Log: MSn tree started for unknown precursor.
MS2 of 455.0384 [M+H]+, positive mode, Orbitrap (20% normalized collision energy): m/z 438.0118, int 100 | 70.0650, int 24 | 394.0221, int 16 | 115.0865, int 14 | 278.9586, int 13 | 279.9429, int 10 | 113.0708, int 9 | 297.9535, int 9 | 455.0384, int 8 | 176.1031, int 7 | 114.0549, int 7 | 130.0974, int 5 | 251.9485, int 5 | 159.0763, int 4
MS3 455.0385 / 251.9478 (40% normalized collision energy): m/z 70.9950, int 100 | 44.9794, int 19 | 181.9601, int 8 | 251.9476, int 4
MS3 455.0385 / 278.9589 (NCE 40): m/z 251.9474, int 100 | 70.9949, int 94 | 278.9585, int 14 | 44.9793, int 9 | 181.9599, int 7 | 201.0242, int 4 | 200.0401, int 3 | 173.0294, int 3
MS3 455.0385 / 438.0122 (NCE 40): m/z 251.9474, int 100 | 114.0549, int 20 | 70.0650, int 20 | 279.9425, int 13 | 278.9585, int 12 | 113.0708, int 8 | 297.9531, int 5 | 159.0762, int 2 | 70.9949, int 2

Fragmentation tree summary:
C17H20BrN4O4S+, minus C7H13N3O4 gives C10H7BrNS+
C17H20BrN4O4S+, minus C6H12N2O4 gives C11H8BrN2S+
C17H20BrN4O4S+, minus H3N gives C17H17BrN3O4S+
formula: C17H19BrN4O4S
smiles: NC(=O)NCCCC(NC(=O)Cc1csc(-c2cccc(Br)c2)n1)C(=O)O
